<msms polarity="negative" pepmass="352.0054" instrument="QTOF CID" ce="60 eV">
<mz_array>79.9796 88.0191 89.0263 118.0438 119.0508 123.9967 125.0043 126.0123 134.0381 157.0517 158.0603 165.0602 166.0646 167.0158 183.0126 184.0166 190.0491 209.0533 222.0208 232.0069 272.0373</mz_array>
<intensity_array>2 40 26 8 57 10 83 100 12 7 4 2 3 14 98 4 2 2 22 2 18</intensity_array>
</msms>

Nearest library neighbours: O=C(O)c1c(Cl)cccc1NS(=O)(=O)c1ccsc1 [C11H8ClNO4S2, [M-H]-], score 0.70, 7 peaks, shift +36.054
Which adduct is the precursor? [M-H]-
Molecular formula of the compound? C15H12ClNO5S
Label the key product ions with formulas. 272.0373 C14H10NO3S-, 183.0126 C8H7O3S-, 126.0123 C6H5ClN-, 119.0508 C8H7O-, 88.0191 C6H2N-
Contained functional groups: carboxylic acid, aniline nitrogen, sulfonamide, benzene ring, aryl chloride
What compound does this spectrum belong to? 2-chloro-5-(2,3-dihydro-1-benzofuran-5-sulfonamido)benzoic acid
Candidate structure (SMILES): c1cc(S(=O)(=O)Nc2ccc(Cl)c(C(=O)O)c2)cc2c1OCC2
